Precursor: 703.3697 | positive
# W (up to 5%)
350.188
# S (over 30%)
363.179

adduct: [2M+Na]+
formula: C19H24N4O2
instrument: Bruker timsTOF Pro 2
collision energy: 40 eV
ccs: 265.1
